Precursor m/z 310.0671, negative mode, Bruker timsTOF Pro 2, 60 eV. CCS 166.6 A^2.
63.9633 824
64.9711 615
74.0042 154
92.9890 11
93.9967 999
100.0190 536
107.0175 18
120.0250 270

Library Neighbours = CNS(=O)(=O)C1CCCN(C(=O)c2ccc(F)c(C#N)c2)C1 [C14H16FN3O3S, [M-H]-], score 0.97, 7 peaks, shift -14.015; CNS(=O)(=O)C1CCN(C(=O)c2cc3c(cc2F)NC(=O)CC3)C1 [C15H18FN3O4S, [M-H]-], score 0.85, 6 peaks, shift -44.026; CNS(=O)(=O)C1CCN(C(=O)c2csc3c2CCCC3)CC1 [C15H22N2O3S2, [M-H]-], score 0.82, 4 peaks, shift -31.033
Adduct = [M-H]-
Formula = C13H14FN3O3S
Fragments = 93.9967 CH4NO2S-; 64.9711 HO2S-; 63.9633 O2S-
Smiles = CNS(=O)(=O)C1CCN(C(=O)c2ccc(F)c(C#N)c2)C1
